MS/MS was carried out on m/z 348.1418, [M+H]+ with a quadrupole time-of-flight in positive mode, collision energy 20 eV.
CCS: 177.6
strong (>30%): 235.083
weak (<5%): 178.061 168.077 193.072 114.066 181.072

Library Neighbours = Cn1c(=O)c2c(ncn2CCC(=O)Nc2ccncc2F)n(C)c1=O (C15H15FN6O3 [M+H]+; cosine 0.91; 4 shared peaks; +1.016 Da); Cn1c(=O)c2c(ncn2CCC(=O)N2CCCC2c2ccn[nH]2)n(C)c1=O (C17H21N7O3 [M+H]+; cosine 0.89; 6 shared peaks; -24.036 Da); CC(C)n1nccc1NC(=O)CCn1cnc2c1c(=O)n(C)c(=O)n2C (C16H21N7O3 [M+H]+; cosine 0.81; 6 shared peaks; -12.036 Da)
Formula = C14H17N7O4
Name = 3-(1,3-dimethyl-2,6-dioxo-2,3,6,7-tetrahydro-1H-purin-7-yl)-N-(5-methoxy-1H-pyrazol-3-yl)propanamide
Smiles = c1nc2c(c(=O)n(C)c(=O)n2C)n1CCC(=O)Nc1cc(OC)[nH]n1
